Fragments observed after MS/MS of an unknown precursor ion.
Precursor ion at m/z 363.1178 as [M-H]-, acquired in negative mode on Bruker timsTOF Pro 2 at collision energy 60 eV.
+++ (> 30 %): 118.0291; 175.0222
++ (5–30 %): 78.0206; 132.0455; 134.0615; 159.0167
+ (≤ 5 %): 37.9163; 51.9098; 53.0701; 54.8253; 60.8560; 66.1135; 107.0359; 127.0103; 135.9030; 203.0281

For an [M-H]- ion, the uncharged species has mass 363.1178 + 1.0073 = 364.1251 Da.
Of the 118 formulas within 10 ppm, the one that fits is C16H15F3N6O (-2.4 ppm, RDBE 11).
Top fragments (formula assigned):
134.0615 C8H8NO-, loss of C8H6F3N5
132.0455 C8H6NO-, loss of C8H8F3N5
118.0291 C7H4NO-, loss of C9H10F3N5
Conclusion: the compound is Oc1ccccc1N1CCN(c2ccc3nnc(C(F)(F)F)n3n2)CC1, formula C16H15F3N6O.
